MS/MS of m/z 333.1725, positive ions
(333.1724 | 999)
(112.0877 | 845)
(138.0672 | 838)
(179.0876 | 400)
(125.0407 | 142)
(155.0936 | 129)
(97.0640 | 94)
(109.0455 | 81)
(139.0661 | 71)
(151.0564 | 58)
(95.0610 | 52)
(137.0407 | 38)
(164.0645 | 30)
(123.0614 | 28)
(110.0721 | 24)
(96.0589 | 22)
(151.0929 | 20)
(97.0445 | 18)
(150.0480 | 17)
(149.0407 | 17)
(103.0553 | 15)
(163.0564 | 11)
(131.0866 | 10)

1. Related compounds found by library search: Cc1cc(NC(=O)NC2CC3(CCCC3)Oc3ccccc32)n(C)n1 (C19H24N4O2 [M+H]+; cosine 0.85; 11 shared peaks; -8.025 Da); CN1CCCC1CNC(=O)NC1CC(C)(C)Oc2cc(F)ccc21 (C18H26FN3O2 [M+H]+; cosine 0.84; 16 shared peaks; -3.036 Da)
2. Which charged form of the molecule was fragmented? [M+H]+
3. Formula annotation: C17H21FN4O2
4. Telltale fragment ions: 109.0455 = fluorobenzyl
5. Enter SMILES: Cc1cc(NC(=O)NC2CC(C)(C)Oc3cc(F)ccc32)n(C)n1
6. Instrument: Bruker timsTOF Pro 2
7. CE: stepped 20/40/60 eV
8. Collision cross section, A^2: 179.3
